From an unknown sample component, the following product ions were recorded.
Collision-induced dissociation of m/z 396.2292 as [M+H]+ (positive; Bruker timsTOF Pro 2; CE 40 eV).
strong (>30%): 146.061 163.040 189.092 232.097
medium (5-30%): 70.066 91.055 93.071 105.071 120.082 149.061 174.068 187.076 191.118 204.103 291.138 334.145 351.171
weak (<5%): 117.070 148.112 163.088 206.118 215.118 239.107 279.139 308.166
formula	C23H29N3O3
smiles	C1COc2c(cccc2C2CCCN2C(=O)NCc2ccc(CN(C)C)cc2)O1
name	2-(2,3-dihydro-1,4-benzodioxin-5-yl)-N-({4-[(dimethylamino)methyl]phenyl}methyl)pyrrolidine-1-carboxamide
